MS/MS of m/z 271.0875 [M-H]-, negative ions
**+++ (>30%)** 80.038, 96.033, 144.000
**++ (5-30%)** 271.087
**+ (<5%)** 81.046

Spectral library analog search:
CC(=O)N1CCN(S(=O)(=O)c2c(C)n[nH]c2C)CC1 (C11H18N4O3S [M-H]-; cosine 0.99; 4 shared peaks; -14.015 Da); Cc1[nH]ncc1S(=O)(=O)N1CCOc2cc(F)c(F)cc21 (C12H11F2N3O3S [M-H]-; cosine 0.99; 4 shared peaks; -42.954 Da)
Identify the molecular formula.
C10H16N4O3S
Identify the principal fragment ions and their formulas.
144.000 C4H4N2O2S-; 96.033 C4H4N2O-; 81.046 C4H5N2-; 80.038 C4H4N2-
State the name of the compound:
1-{4-[(5-methyl-1H-pyrazol-4-yl)sulfonyl]piperazin-1-yl}ethan-1-one
Elucidated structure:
CC(=O)N1CCN(S(=O)(=O)c2cn[nH]c2C)CC1
Which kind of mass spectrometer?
Bruker timsTOF Pro 2
Energy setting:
40 eV
Collision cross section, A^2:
160.8
